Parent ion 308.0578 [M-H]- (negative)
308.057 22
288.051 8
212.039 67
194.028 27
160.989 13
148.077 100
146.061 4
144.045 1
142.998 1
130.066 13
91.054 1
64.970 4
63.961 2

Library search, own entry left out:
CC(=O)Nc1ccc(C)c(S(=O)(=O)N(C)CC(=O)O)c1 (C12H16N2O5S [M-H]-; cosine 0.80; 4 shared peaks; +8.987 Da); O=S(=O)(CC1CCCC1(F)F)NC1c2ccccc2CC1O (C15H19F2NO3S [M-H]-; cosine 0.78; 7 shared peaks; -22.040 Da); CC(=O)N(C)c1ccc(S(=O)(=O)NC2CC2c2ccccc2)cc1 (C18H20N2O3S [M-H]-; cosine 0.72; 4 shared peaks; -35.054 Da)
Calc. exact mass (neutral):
309.0646
What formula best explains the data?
C12H14F3NO3S
Inferred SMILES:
O=S(=O)(CCC(F)(F)F)NC1c2ccccc2CC1O
Name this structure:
3,3,3-trifluoro-N-[(1S,2R)-2-hydroxy-2,3-dihydro-1H-inden-1-yl]propane-1-sulfonamide
Which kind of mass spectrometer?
Bruker timsTOF Pro 2
CE:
stepped 20/40/60 eV
CCS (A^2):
171.8
